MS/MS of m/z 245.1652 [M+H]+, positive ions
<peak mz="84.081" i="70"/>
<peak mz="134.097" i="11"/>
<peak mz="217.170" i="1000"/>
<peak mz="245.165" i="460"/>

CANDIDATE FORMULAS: C15H20N2O (+1.5 ppm), C12H21FN2O2 (-3.2 ppm)
FORMULA: C15H20N2O
FRAGMENTS: 217.170 C14H21N2+, 84.081 C5H10N+
CLASS: Amino acids, peptides, and analogues
GROUPS: lactam, tertiary amine, benzene ring, piperidine, piperazine
NAME: Verruculotoxin
SMILES: O=C1NC(Cc2ccccc2)CN2CCCCC12
INSTRUMENT: Orbitrap ID-X
COLLISION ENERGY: NCE 20
